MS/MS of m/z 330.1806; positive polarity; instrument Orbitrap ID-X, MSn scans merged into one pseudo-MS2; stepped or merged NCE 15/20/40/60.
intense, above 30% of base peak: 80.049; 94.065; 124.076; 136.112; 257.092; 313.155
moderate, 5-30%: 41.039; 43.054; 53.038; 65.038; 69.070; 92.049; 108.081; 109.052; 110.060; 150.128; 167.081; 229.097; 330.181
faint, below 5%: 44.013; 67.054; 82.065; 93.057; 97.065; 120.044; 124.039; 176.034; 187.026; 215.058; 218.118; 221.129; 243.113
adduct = [M+H]+
neutral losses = H3N (ammonia) to 313.155
formula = C18H23N3O3
smiles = COc1ccc(C(N)=O)cc1NC(=O)C(CC(C)C)n1cccc1
